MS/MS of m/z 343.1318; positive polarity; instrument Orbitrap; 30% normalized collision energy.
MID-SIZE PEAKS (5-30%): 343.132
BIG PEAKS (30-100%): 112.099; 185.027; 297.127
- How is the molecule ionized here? [M+H]+
- Empirical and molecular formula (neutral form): C15H22N2O5S
- Identify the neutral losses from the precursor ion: CH2O2 (formic acid (or H2O + CO)) to 297.127
- Structure, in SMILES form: COc1ccc(S(=O)(=O)N2CCCN(CC(=O)O)CC2)cc1C
